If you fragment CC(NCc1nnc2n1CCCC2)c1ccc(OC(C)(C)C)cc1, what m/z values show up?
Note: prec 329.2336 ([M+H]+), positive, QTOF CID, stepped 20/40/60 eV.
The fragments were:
Peak m/z     int
77.039       9
82.040       5
83.048       4
91.054       7
93.070       8
103.055      11
121.065      100
124.087      95
136.087      16
153.114      54
273.171      5
329.234      51
Collision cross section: 179.2
